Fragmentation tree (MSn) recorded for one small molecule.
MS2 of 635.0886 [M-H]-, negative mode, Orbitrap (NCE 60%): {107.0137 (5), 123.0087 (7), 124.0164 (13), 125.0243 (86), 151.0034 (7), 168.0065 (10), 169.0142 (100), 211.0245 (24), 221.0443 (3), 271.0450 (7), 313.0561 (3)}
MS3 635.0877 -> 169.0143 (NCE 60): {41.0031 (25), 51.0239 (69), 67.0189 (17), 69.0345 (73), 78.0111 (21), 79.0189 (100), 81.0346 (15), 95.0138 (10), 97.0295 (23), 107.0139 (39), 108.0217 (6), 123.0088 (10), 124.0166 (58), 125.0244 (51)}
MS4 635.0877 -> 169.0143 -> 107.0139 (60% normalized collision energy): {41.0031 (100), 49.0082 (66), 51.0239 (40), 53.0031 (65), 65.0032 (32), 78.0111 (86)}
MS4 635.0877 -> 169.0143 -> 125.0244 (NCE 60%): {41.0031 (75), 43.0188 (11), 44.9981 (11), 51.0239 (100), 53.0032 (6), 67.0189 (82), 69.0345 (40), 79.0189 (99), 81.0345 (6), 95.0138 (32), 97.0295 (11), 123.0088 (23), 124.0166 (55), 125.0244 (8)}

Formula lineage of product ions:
C27H23O18- -(C20H18O13)-> C7H5O5- -(CH2O3)-> C6H3O2-
C27H23O18- -(C20H18O13)-> C7H5O5- -(CO2)-> C6H5O3-
formula	C27H24O18
smiles	O=C(OCC1OC(OC(=O)c2cc(O)c(O)c(O)c2)C(O)C(OC(=O)c2cc(O)c(O)c(O)c2)C1O)c1cc(O)c(O)c(O)c1
name	1,3,6-Tris-o-(3,4,5-trihydroxybenzoyl)hexopyranose
reported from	Euphorbia lunulata, Euphorbia fischeriana, Euphorbia fischeri
